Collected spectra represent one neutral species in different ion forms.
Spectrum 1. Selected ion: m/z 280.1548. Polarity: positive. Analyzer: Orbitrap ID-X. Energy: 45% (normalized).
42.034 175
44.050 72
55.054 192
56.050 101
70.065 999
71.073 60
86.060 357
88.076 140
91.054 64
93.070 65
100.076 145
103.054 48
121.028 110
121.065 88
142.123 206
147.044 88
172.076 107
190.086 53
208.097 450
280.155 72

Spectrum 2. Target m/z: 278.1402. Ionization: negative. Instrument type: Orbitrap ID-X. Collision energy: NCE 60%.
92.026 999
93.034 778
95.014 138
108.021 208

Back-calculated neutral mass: 279.1475 from 280.1548 as [M+H]+; 279.1475 from 278.1402 as [M-H]-.
Candidate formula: C15H21NO4. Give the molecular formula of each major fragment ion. from the [M-H]- precursor, 108.021 C6H4O2-, 93.034 C6H5O-, 92.026 C6H4O-. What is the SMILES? CCC1COCCN1CCOc1cccc(C(=O)O)c1.
